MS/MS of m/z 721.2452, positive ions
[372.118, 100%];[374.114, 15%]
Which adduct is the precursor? [2M+Na]+
Based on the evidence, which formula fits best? C17H23N3OS2
Instrument: Bruker timsTOF Pro 2
Energy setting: 40 eV
Collision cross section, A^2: 253.3
